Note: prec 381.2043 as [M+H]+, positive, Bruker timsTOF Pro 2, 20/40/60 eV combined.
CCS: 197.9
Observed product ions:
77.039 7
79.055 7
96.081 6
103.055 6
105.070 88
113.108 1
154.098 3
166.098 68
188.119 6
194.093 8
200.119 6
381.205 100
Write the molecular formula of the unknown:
C20H24N6O2
Give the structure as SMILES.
c1cc(NC(=O)Cn2nc3n(c2=O)CCCCC3)n(Cc2cccc(C)c2)n1
